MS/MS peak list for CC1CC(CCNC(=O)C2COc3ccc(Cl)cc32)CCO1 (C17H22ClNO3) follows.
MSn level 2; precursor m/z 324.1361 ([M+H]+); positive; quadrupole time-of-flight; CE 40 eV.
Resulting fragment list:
mass=67.0544;height=29 <C5H7+>, mass=77.0395;height=3 <C6H5+>, mass=79.0545;height=4 <C6H7+>, mass=81.0702;height=20 <C6H9+>, mass=107.0862;height=4 <C8H11+>, mass=109.1019;height=36 <C8H13+>, mass=125.0162;height=55 <C7H6Cl+>, mass=126.1290;height=3 <C8H16N+>, mass=130.0667;height=3 <C9H8N+>, mass=144.1397;height=4 <C8H18NO+>, mass=153.0111;height=100 <C8H6ClO+>, mass=158.0610;height=4 <C10H8NO+>, mass=165.0109;height=10 <C9H6ClO+>, mass=186.0561;height=8 <C11H8NO2+>
CCS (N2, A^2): 174.2
